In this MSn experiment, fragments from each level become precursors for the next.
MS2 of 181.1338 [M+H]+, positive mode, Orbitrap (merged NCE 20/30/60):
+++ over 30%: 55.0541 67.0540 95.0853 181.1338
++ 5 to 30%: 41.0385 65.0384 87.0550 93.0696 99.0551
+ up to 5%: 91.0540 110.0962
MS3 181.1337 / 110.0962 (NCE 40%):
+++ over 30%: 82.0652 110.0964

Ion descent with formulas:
C10H17N2O+, minus C3H5NO gives C7H12N+
1. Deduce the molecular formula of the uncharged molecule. C10H16N2O
2. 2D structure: C1COC(NC(C2CC2)C2CC2)=N1
3. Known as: Rilmenidine
